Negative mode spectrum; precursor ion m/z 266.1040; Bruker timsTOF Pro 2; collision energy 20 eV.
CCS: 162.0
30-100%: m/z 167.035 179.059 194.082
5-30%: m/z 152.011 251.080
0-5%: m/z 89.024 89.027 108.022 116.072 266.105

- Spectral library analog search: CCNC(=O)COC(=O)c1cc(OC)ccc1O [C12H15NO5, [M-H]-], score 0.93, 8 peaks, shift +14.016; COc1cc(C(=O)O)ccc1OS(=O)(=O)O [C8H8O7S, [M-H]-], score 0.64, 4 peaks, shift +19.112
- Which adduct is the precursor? [M-H]-
- Formula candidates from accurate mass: C13H17NO5 (+2.3 ppm), C11H19F2NO2S (+3.1 ppm), C14H18FNOS (+7.3 ppm), C13H18ClN3O (-9.6 ppm); 14 CHNOPSFCl formulas within 10 ppm
- Which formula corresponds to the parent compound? C13H17NO5
- Losses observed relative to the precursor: CH3 (a methyl radical) to 251.080
- Can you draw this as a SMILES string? CCNC(=O)C(C)OC(=O)c1cc(OC)ccc1O
